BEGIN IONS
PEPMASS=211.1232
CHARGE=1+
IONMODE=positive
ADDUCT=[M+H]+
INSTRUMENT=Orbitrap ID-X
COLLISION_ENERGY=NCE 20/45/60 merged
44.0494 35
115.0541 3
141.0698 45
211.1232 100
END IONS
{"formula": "C14H14N2", "fragments": "141.0698 C11H9+; 44.0494 C2H6N+", "class": "Benzenoids / Naphthalenes", "smiles": "c1ccc2c(CC3=NCCN3)cccc2c1", "name": "naphazoline"}
